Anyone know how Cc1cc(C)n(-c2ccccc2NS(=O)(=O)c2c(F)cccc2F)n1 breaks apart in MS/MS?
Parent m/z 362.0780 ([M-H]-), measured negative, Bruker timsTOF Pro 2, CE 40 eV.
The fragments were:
93.0157; 69
95.0313; 6
113.0216; 100 C6H3F2-
129.0159; 15
141.0463; 5
182.0719; 7
198.0601; 11
258.1042; 11
263.0864; 4
268.0555; 7
278.1105; 17
342.0729; 13 C17H13FN3O2S-
